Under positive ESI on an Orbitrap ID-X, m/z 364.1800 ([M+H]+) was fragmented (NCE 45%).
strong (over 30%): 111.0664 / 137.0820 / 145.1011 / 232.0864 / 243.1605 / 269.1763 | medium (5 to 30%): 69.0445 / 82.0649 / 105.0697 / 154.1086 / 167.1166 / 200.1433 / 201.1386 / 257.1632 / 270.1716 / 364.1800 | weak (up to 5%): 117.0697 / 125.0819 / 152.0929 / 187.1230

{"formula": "C17H25N5O2S", "smiles": "Cc1ccc(C2CCN(c3nnc(C(C)NS(C)(=O)=O)n3C)C2)cc1", "name": "N-(1-{4-methyl-5-[3-(4-methylphenyl)pyrrolidin-1-yl]-4H-1,2,4-triazol-3-yl}ethyl)methanesulfonamide"}
